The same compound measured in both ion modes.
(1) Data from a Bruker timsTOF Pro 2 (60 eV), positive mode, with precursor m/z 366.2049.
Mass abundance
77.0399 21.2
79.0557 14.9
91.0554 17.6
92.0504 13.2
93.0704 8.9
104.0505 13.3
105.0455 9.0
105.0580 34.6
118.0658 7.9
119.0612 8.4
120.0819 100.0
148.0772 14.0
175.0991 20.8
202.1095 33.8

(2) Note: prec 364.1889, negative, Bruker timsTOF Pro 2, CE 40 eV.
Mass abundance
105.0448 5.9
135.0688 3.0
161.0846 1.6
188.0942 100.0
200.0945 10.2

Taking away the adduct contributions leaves 365.1976 from 366.2049 as [M+H]+; 365.1962 from 364.1889 as [M-H]-.
1. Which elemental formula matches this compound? C19H23N7O
2. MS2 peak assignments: from the [M+H]+ precursor, 202.1095 C10H12N5+, 175.0991 C9H11N4+, 120.0819 C8H10N+, 105.0580 C7H7N+, 77.0399 C6H5+
3. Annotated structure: CCc1nnc(C2CN(C(=O)c3cccc(N(C)C)c3)Cc3c[nH]nc32)[nH]1
